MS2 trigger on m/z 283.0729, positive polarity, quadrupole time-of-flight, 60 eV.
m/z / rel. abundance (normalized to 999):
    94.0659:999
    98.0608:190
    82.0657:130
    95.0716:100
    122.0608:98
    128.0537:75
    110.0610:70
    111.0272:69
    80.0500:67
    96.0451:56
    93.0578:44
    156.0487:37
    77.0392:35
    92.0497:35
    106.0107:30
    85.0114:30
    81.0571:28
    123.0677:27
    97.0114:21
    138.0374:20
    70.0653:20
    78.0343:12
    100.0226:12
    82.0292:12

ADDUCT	[M+H]+
FORMULA	C10H13F3N2O2S
SMILES	CC12CCC(=O)N1C(C(=O)NCC(F)(F)F)CS2
